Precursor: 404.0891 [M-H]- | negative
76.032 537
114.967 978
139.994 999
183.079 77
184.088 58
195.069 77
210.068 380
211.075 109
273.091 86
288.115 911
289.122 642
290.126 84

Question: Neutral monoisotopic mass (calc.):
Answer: 405.0959
Question: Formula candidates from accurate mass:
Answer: C20H21FNO3PS (0.0 ppm), C17H11F4N7O (+0.6 ppm), C19H17F2N3O3S (+1.3 ppm), C16H21ClFN3O4S (+9.5 ppm); 184 CHNOPSFCl formulas within 10 ppm
Question: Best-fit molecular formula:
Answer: C19H17F2N3O3S
Question: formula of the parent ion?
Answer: C19H16F2N3O3S-
Question: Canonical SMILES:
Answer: Cc1cc(C)n(-c2cccc(NC(=O)c3ccc(S(=O)(=O)C(F)F)cc3)c2)n1
Question: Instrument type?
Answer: Bruker timsTOF Pro 2
Question: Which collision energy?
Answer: 60 eV
Question: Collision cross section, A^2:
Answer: 200.4
